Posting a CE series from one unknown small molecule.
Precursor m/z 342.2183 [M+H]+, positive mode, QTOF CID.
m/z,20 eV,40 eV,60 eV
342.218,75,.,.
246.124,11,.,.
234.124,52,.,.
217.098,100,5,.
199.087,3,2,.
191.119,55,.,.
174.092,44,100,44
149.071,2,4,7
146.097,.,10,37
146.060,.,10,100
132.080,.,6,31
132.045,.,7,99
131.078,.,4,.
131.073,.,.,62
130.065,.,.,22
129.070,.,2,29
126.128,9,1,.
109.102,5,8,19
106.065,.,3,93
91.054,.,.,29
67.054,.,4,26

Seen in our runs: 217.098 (C12H13N2O2+) tops the low-energy scan, 146.060 (C9H8NO+) tops the high-energy scan.
{"fragments": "246.124 C13H16N3O2+, 234.124 C12H16N3O2+, 217.098 C12H13N2O2+, 191.119 C11H15N2O+, 174.092 C11H12NO+, 146.097 C10H12N+, 146.060 C9H8NO+, 132.080 C9H10N+", "formula": "C20H27N3O2", "smiles": "O=C(NCCC1=CCCCC1)NCc1cccc(NC(=O)C2CC2)c1", "name": "N-{3-[({[2-(cyclohex-1-en-1-yl)ethyl]carbamoyl}amino)methyl]phenyl}cyclopropanecarboxamide"}
